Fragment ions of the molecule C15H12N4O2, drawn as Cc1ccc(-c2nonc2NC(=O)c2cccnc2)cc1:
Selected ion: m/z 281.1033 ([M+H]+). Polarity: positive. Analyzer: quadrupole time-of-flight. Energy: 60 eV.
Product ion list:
[76.019:42], [78.034:731], [79.042:999], [93.046:20], [103.030:296], [105.046:484], [106.029:48], [121.041:38],
[131.025:116], [148.052:216]
Ion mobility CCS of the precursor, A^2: 172.8
